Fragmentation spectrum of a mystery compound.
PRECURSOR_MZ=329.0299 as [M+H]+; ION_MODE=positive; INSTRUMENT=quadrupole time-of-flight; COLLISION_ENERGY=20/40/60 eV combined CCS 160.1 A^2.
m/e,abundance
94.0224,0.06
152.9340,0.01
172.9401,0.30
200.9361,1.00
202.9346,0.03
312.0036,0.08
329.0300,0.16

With [M+H]+ as the ion type, we get M = 329.0299 - 1.0073 = 328.0226.
The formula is C13H14BrFN2O2 (+1.1 ppm, RDBE 7).
Fragment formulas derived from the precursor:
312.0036 C13H12BrFNO2+, loss of ammonia (H3N)
200.9361 C7H3BrFO+, loss of C6H12N2O
172.9401 C6H3BrF+, loss of C7H12N2O2
94.0224 C6H3F+, loss of C7H12BrN2O2
In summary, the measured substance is C1C(C(N)=O)C(C)CN1C(=O)c1ccc(F)cc1Br, of composition C13H14BrFN2O2.
